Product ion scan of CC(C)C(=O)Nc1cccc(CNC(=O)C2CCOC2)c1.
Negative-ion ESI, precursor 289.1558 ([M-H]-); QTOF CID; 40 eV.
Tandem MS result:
<peaks>
92.051/0.12
114.056/0.36
119.061/0.12
147.056/0.64
162.092/0.59
189.103/1.00
191.120/0.14
217.098/0.59
219.113/0.30
259.145/0.72
289.156/0.45
</peaks>
CCS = 176.6
